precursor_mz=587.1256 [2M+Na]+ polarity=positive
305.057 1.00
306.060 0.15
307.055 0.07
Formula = C12H14N2O4S
Instrument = Bruker timsTOF Pro 2
Collision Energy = 20 eV
Ccs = 233.1
